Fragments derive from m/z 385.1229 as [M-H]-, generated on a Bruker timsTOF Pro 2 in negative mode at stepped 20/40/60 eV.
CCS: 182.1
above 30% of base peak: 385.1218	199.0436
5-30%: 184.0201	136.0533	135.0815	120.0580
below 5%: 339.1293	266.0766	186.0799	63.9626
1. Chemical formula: C20H22N2O4S
2. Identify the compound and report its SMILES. CCc1cc(=O)c2cc(NS(=O)(=O)c3cc(C)c(OC)c(C)c3)ccc2[nH]1
